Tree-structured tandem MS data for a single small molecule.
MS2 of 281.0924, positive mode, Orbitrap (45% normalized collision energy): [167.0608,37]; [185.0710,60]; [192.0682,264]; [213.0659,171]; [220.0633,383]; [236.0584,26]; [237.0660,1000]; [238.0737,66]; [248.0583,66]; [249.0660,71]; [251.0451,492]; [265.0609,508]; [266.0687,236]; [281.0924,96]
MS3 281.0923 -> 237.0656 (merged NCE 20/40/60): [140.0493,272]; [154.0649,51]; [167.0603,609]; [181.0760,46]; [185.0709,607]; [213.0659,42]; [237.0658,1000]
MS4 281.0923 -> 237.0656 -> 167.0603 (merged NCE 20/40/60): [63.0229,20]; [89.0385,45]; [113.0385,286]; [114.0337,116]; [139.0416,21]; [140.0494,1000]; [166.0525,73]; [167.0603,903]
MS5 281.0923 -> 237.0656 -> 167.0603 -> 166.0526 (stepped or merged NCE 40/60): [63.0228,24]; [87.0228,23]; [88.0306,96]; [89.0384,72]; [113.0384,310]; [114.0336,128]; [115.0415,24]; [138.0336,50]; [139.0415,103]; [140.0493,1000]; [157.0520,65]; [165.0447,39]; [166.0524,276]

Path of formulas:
C16H13N2O3+ -(C2H4O)-> C14H9N2O2+
ADDUCT	[M+H]+
FORMULA	C16H12N2O3
CLASS	Alkaloids and derivatives / Indolonaphthyridine alkaloids
NP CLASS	Alkaloids > Tryptophan alkaloids > Carboline alkaloids
SMILES	COc1c(OC)c2nccc3c4ccccc4n(c1=O)c23
NAME	4,5-DIMETHOXYCANTHIN-6-ONE
